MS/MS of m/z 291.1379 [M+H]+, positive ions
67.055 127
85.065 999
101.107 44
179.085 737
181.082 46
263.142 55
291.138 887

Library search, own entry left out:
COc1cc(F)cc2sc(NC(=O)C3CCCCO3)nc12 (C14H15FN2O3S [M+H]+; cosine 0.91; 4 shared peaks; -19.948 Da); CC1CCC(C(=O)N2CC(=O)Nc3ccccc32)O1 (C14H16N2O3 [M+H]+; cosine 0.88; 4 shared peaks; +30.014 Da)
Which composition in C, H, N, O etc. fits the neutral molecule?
C12H22N2O4S
Which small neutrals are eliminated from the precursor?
CO (carbon monoxide) to 263.142
Structure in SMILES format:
CC1CN(C(=O)C2CCCCO2)CCN1S(C)(=O)=O
Which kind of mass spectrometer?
Bruker timsTOF Pro 2
CE:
stepped 20/40/60 eV
Collision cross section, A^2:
160.3
